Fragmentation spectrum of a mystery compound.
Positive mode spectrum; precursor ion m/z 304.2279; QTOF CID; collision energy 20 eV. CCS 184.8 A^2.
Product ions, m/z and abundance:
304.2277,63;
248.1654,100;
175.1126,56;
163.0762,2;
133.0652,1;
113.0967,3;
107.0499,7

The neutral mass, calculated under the [M+H]+ assumption, is 304.2279 - 1.0073 = 303.2206 Da.
Taking C19H29NO2 from the 7 candidates at 10 ppm (+2.6 ppm error, RDBE 6).
Explaining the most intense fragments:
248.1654 C15H22NO2+, loss of C4H8
175.1126 C12H15O+, loss of C7H15NO
107.0499 C7H7O+, loss of C12H23NO
Answer: C19H29NO2, CC1(C)CC(NCc2cccc(OC3CCCC3)c2)CCO1
